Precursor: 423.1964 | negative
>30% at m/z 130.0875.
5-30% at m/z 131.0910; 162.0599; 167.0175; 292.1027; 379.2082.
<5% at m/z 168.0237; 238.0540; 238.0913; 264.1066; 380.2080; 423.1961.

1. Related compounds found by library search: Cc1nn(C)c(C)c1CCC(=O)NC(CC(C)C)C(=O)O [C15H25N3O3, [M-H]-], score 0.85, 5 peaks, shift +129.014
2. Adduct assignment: [M-H]-
3. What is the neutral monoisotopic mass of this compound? 424.2032
4. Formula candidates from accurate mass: C16H31Cl2FN8 (+0.9 ppm), C21H32N2O5S (+1.1 ppm), C24H37ClS2 (+2.7 ppm), C13H31ClF2N6O5 (+5.7 ppm); 121 CHNOPSFCl formulas within 10 ppm
5. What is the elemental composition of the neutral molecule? C21H32N2O5S
6. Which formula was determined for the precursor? C21H31N2O5S-
7. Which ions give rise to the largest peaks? 379.2082 C20H31N2O3S-, 292.1027 C15H18NO3S-, 167.0175 C8H7O2S-, 162.0599 C6H12NO2S-, 130.0875 C6H12NO2-
8. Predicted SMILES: C(CC(C)C)(NC(=O)CCc1ccc(S(=O)(=O)N2CCCCCC2)cc1)C(=O)O
9. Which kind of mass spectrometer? Bruker timsTOF Pro 2
10. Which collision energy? 40 eV
11. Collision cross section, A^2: 197.7
